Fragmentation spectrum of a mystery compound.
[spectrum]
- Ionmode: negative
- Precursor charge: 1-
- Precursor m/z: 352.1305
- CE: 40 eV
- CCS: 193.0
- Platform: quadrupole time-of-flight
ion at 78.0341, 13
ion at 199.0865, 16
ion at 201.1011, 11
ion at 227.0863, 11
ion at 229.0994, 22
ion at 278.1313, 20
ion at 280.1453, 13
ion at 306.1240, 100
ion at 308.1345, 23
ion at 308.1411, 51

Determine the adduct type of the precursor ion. [M-H]-
Which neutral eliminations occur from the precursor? CO2 (carbon dioxide) to 308.1411; CH2O2 (formic acid (or H2O + CO)) to 306.1240
What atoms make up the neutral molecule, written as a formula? C19H19N3O4
Report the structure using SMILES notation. O=C(Nc1cccc(C(=O)N2CCCCC2C(=O)O)c1)c1cccnc1
